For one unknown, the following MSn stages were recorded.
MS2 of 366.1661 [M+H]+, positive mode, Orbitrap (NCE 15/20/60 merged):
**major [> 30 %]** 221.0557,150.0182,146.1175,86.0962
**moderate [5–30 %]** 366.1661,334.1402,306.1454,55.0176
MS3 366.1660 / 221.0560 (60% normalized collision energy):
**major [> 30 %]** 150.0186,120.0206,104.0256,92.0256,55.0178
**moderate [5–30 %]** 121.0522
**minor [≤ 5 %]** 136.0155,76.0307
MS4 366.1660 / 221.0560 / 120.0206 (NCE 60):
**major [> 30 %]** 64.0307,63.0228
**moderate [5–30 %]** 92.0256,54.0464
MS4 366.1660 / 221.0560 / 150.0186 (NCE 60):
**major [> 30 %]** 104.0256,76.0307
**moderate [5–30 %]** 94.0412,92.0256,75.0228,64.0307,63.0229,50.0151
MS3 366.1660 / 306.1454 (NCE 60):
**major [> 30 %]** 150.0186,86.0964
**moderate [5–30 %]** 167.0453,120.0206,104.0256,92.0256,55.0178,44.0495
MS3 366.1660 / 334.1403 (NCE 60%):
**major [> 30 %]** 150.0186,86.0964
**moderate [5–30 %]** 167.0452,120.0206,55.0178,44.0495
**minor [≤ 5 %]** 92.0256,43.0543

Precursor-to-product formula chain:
C17H24N3O6+, minus C7H15NO2 gives C10H9N2O4+, minus C3H5N2O2 gives C7H4O2+
C17H24N3O6+, minus C7H15NO2 gives C10H9N2O4+, minus C3H5NO gives C7H4NO3+
C17H24N3O6+, minus C2H4O2 gives C15H20N3O4+
C17H24N3O6+, minus CH4O gives C16H20N3O5+
Question: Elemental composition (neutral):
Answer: C17H23N3O6
Question: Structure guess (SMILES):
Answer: COC(=O)C(CC(C)C)NC(=O)CCNC(=O)c1ccc([N+](=O)[O-])cc1
